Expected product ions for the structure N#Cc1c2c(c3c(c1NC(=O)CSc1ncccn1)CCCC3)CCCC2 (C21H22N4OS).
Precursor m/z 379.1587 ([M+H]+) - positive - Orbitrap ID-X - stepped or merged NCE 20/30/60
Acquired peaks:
 mass/charge           RA   assignment
======================================
    379.1587         0.02  C21H23N4OS+
    189.1020         0.02
    153.0115         1.00    C6H5N2OS+
    125.0165         0.85     C5H5N2S+
    113.0165         0.05     C4H5N2S+
    110.9896         0.08
     98.0056         0.10
